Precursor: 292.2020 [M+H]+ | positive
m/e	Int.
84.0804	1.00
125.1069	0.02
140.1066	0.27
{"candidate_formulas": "C16H25N3O2 (+0.2 ppm), C9H25N9S (-2.2 ppm), C11H26ClN7 (+3.1 ppm), C13H26FN3O3 (-3.8 ppm)", "formula": "C16H25N3O2", "diagnostic_ions": "84.0804 = tetrahydropyridinium (piperidine type)", "smiles": "CCC(=O)N1CCCCC1c1nc(C2CCCCC2)no1", "instrument": "Orbitrap ID-X", "collision_energy": "30% (normalized)"}
